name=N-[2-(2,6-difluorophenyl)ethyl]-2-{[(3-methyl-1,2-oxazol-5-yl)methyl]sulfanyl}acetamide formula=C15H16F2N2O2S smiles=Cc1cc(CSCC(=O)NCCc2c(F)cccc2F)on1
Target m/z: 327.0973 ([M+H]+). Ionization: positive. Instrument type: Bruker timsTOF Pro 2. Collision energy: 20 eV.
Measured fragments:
98.0603	9 C5H8NO+,
141.0516	31 C8H7F2+,
158.0782	100 C8H10F2N+,
212.0885	7,
230.0450	9 C10H10F2NOS+,
232.0586	8,
286.0711	7,
327.0977	35 C15H17F2N2O2S+
